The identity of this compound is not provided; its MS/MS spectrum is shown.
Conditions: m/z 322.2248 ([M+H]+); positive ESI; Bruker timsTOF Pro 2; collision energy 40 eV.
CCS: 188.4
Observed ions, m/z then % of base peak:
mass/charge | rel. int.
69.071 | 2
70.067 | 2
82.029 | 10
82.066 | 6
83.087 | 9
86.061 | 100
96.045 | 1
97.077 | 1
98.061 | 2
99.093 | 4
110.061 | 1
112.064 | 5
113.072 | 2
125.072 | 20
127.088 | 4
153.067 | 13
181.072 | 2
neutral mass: 321.2165
precursor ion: C16H28N5O2+
fragments: 86.061 C4H8NO+, 83.087 C6H11+, 82.066 C5H8N+
formula: C16H27N5O2
rdbe: 6
groups: amide
smiles: C1(C(CCCC)NC(=O)c2cn(CC(=O)N(C)C)nn2)CCC1
name: N-(1-cyclobutylpentyl)-1-[(dimethylcarbamoyl)methyl]-1H-1,2,3-triazole-4-carboxamide
